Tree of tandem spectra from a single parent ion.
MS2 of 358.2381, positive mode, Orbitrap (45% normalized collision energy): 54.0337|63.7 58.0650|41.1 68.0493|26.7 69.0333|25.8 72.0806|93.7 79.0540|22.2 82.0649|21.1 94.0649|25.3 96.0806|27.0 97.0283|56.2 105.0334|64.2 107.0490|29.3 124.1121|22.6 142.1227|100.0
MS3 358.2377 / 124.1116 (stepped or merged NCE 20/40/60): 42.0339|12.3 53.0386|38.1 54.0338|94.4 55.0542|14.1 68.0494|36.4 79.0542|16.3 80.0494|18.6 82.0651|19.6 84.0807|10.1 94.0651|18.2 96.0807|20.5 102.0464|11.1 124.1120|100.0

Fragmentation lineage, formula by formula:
C22H32NO3+, minus C14H18O3 gives C8H14N+
Adduct: [M+H]+
Formula: C22H31NO3
Class: Benzenoids / Benzene and substituted derivatives
Smiles: CCN(CC)CC#CCOC(=O)C(O)(c1ccccc1)C1CCCCC1
Name: oxybutynin
